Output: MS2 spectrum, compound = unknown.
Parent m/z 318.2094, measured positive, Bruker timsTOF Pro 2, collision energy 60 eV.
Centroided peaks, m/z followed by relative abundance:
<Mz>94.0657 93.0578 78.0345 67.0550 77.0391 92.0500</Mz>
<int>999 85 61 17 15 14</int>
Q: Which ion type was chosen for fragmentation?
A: [M+H]+
Q: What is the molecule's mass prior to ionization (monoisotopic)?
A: 317.2016
Q: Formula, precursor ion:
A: C17H25FN5+
Q: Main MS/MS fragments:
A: 94.0657 C6H8N+; 78.0345 C5H4N+
Q: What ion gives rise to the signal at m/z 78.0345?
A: C5H4N+
Q: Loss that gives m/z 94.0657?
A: C11H17FN4
Q: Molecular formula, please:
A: C17H24FN5
Q: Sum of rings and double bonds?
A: 8
Q: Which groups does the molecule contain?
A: tertiary amine; pyrrolidine; pyrimidine
Q: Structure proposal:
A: CN(Cc1ccn(C)c1)CC1CC(F)CN1Cc1cncnc1
